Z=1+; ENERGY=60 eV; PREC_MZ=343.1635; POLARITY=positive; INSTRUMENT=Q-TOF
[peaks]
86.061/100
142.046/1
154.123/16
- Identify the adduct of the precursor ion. [M+H]+
- Give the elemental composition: C17H21F3N2O2
- Give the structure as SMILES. O=C(Nc1cccc(C(F)(F)F)c1)C1COCCN1C1CCCC1
- Any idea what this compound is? 4-cyclopentyl-N-[3-(trifluoromethyl)phenyl]morpholine-3-carboxamide
